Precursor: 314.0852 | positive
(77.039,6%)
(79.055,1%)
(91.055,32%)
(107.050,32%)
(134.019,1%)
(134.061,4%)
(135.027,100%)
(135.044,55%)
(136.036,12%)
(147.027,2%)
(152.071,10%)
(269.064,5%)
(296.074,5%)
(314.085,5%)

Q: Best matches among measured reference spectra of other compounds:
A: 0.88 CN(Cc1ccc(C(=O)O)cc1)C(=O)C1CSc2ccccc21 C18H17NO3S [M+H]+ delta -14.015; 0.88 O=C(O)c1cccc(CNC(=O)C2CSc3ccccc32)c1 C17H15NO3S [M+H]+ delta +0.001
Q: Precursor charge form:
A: [M+H]+
Q: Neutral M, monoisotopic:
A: 313.0773
Q: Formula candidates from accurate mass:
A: C11H21Cl2N3OS (-1.0 ppm), C17H15NO3S (+2.1 ppm), C12H19ClF2NO2P (-9.8 ppm); 54 CHNOPSFCl formulas within 10 ppm
Q: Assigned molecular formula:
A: C17H15NO3S
Q: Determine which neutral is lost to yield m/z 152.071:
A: C9H6OS
Q: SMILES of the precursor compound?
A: O=C(O)c1ccc(CNC(=O)C2CSc3ccccc32)cc1
Q: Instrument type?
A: Bruker timsTOF Pro 2
Q: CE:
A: 20/40/60 eV combined
Q: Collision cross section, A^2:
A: 176.3
